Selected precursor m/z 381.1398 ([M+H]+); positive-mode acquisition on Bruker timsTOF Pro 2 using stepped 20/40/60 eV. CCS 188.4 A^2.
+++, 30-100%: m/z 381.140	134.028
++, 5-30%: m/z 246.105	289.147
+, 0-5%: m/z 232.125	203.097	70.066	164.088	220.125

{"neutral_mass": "380.1318", "fragments": "289.147 C15H18FN4O+, 246.105 C13H13FN3O+, 232.125 C13H15FN3+, 134.028 C4H8NO2S+, 70.066 C4H8N+", "formula": "C17H21FN4O3S", "smiles": "CCCc1c(NC(=O)CN2CCCS2(=O)=O)cnn1-c1ccc(F)cc1"}
